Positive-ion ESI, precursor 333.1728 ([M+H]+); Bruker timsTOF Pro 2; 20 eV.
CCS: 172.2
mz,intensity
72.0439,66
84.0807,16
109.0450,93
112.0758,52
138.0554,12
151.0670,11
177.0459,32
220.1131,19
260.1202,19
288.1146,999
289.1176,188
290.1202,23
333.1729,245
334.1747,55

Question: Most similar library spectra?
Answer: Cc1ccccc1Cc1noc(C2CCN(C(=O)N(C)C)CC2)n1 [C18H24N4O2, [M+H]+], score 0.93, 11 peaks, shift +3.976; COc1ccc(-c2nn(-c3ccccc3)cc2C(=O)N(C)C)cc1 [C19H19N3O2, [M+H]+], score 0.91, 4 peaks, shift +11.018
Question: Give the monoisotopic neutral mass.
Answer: 332.1649
Question: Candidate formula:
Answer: C17H21FN4O2
Question: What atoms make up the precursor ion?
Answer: C17H22FN4O2+
Question: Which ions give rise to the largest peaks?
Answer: 288.1146 C15H15FN3O2+; 177.0459 C9H6FN2O+; 112.0758 C6H10NO+; 109.0450 C7H6F+; 72.0439 C3H6NO+
Question: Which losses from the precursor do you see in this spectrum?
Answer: C2H7N (dimethylamine or ethylamine) to 288.1146
Question: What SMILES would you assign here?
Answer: n1oc(C2CCN(C(=O)N(C)C)CC2)nc1Cc1ccc(F)cc1
